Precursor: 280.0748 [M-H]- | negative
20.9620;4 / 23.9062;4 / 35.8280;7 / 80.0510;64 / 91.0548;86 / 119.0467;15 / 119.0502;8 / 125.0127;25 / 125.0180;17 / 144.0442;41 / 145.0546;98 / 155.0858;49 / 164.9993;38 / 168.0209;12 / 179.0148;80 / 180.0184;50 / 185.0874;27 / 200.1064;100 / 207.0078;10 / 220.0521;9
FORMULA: C14H16ClNO3
SMILES: Cc1c(Cl)cccc1C(=O)NC(CC1CC1)C(=O)O
NAME: 2-[(3-chloro-2-methylphenyl)formamido]-3-cyclopropylpropanoic acid
INSTRUMENT: Bruker timsTOF Pro 2
COLLISION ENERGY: 40 eV
CCS: 168.8
